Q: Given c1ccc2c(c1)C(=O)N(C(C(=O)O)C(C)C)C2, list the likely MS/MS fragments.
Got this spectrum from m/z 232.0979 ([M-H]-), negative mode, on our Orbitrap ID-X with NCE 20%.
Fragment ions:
strong (>30%): 188.1078 [C12H14NO-]
medium (5-30%): 41.9983 [CNO-] 232.0975 [C13H14NO3-]
weak (<5%): 120.0453 [C7H6NO-] 170.0975 [C12H12N-] 186.0925 [C12H12NO-]
